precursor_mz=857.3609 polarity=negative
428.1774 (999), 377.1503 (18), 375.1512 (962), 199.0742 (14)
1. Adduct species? [2M-H]-
2. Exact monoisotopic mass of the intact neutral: 429.1835
3. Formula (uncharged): C21H27N5O3S
4. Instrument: Bruker timsTOF Pro 2
5. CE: 20/40/60 eV combined
6. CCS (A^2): 290.5
